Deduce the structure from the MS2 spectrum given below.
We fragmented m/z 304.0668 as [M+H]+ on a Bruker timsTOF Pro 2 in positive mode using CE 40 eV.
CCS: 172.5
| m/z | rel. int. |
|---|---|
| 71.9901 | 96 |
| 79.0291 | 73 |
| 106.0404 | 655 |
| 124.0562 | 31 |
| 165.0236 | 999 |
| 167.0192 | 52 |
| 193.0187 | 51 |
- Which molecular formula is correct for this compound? C13H10FN5OS
- Which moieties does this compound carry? amide, aniline nitrogen, nitrile, thioether, benzene ring, pyrimidine, aryl fluoride
- Structure, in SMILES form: N#Cc1cnc(SCC(=O)Nc2ccc(F)cc2)nc1N
